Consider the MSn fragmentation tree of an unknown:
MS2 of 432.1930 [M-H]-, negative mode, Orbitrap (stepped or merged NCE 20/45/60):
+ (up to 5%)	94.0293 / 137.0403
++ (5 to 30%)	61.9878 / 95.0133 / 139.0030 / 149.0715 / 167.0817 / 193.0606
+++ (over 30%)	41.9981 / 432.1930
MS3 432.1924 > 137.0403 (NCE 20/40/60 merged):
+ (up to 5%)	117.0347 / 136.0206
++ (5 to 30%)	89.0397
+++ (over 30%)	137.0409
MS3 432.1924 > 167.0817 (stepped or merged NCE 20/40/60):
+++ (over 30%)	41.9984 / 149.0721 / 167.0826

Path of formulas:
C25H26N3O4- -(C14H21N3O4)-> C11H5-
C25H26N3O4- -(C17H15NO2)-> C8H11N2O2-
- Write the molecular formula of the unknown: C25H27N3O4
- Proposed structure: CC1Cc2cc(-c3ccc(CNC(=O)C4CCC5(CC4)NC(=O)NC5=O)cc3)ccc2O1
